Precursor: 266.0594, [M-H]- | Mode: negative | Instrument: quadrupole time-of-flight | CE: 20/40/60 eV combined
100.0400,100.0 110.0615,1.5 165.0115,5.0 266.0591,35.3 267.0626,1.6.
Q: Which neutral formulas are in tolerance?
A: C14H9F4N (-1.6 ppm), C13H14ClNO3 (+1.7 ppm), C9H15FNO5P (-1.9 ppm), C11H10F5NO (-5.9 ppm), C14H9N3O3 (+8.6 ppm); 27 CHNOPSFCl formulas within 10 ppm
Q: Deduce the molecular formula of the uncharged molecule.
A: C13H14ClNO3
Q: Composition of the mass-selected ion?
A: C13H13ClNO3-
Q: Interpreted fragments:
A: 165.0115 C9H6ClO-, 100.0400 C4H6NO2-
Q: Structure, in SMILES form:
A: C1CC1(NC(=O)CCc1ccccc1Cl)C(=O)O
